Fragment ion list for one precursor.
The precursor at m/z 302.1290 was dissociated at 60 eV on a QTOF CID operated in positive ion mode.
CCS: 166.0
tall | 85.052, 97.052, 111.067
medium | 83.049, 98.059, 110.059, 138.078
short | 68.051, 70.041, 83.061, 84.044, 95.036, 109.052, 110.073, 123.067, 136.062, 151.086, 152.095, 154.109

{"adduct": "[M+H]+", "precursor_ion": "C11H20N5O3S+", "formula": "C11H19N5O3S", "rdbe": "5", "groups": "aniline nitrogen; sulfonamide; piperazine", "smiles": "S(=O)(=O)(CC1CCOC1)N1CCN(c2nc[nH]n2)CC1"}
